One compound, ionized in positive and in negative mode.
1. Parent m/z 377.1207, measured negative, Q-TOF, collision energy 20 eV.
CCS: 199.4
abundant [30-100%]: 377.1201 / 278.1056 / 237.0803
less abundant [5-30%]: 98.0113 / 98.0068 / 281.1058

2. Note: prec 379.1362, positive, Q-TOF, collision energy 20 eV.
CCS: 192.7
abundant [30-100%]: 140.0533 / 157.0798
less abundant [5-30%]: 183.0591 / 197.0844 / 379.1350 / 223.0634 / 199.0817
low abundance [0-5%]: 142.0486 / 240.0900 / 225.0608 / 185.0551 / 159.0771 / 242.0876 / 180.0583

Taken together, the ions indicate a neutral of 378.1280 from 377.1207 as [M-H]-; 378.1289 from 379.1362 as [M+H]+.
FORMULA: C18H23ClN4OS
FRAGMENTS: from the [M-H]- precursor, 278.1056 C14H17ClN3O-, 237.0803 C12H14ClN2O-, 98.0068 C4H4NS-
SMILES: Cc1csc(C(C)(C)NC(=O)NC2CCN(c3ccc(Cl)cc3)C2)n1
